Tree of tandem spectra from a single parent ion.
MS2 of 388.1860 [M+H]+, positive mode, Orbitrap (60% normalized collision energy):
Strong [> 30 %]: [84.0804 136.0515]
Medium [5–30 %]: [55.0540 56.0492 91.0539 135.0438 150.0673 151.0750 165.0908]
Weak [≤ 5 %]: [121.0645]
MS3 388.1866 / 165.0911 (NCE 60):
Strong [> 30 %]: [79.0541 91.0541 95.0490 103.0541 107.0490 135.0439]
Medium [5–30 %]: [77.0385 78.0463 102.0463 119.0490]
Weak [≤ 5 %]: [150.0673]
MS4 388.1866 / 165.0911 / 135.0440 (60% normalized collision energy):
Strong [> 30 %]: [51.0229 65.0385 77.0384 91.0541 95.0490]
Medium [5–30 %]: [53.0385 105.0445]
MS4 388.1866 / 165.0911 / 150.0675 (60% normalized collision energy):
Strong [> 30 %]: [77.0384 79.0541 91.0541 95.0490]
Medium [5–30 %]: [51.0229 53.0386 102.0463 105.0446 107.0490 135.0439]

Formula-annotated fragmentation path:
C20H26N3O5+, minus C10H13N3O3 gives C10H13O2+, minus C2H6 gives C8H7O2+
C20H26N3O5+, minus C10H13N3O3 gives C10H13O2+, minus CH3 gives C9H10O2+
{"formula": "C20H25N3O5", "smiles": "COc1cccc(CCC(=O)N2CCC(n3cc(C(=O)O)cn3)CC2)c1OC"}
